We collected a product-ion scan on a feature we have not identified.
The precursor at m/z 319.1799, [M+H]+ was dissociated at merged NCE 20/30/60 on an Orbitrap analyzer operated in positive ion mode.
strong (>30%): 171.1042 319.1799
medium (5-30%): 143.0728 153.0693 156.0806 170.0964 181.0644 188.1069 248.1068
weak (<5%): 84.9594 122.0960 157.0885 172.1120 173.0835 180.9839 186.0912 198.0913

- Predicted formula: C21H22N2O
- In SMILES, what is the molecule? CCc1nc2ccccc2c(C(=O)Nc2c(C)cccc2C)c1C
